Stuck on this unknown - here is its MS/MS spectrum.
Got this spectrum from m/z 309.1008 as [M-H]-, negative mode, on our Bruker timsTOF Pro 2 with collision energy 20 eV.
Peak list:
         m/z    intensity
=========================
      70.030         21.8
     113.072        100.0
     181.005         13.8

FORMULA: C15H19ClN2O3
SMILES: COC(=O)CC(NC(=O)C1CCNC1)c1ccc(Cl)cc1
NAME: methyl (3S)-3-(4-chlorophenyl)-3-{[(3R)-pyrrolidin-3-yl]formamido}propanoate
